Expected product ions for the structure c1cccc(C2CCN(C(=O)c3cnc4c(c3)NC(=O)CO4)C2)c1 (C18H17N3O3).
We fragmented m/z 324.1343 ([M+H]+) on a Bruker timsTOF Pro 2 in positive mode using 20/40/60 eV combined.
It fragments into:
    (80.0494,3) C5H6N+
    (91.0542,9) C7H7+
    (95.0606,3) C5H7N2+
    (105.0703,7) C8H9+
    (109.0400,5) C5H5N2O+
    (117.0702,3) C9H9+
    (121.0401,6) C6H5N2O+
    (123.0557,9) C6H7N2O+
    (129.0699,7) C10H9+
    (131.0861,6) C10H11+
    (137.0348,5) C6H5N2O2+
    (146.0971,20) C10H12N+
    (149.0350,10) C7H5N2O2+
    (151.0511,14) C7H7N2O2+
    (177.0300,11) C8H5N2O3+
    (179.0457,11) C8H7N2O3+
    (206.0755,4)
    (296.1399,9) C17H18N3O2+
    (324.1347,100) C18H18N3O3+
